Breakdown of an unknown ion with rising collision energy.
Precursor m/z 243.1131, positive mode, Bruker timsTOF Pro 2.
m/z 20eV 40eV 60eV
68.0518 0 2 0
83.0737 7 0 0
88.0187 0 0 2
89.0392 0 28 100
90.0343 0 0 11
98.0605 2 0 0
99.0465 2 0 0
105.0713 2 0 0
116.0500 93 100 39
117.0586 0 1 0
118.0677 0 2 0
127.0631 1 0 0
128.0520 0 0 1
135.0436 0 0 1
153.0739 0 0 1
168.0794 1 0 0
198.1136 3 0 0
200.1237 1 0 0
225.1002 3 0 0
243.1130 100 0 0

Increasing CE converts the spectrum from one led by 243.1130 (C14H15N2O2+) to one led by 89.0392 (C7H5+).
- Which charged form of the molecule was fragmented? [M+H-CH3OH]+
- What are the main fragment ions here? 116.0500 C8H6N+; 90.0343 C6H4N+; 89.0392 C7H5+
- Provide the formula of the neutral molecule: C15H18N2O3
- In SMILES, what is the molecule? COCC1(C(=O)O)CCCN1Cc1cccc(C#N)c1
